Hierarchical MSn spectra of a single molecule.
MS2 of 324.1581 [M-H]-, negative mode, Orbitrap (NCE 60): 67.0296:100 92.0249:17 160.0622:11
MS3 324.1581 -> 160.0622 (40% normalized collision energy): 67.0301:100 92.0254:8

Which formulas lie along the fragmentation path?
C16H18N7O- -(C9H12N2O)-> C7H6N5-
Molecular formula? C16H19N7O. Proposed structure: OC1CC(Cn2cccn2)CC1Nc1nccc(-n2ccnc2)n1.
